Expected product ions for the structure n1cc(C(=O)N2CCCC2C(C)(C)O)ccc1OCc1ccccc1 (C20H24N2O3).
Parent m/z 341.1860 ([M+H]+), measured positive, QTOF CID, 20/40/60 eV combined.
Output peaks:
91.055, 100 [C7H7+]; 112.113, 7 [C7H14N+]
122.024, 2 [C6H4NO2+]; 212.072, 59 [C13H10NO2+]
233.130, 6 [C13H17N2O2+]; 323.176, 66 [C20H23N2O2+]
341.187, 3 [C20H25N2O3+]
Collision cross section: 188.8
